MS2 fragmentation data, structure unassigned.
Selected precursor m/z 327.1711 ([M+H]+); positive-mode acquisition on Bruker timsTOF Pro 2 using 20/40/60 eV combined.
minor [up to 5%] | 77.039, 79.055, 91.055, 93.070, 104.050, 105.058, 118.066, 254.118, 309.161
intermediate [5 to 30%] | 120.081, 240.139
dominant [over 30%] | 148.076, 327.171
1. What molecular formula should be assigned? C19H22N2O3
2. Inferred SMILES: C1(c2cccc(O)c2)CN(C(=O)c2ccc(N(C)C)cc2)CCO1
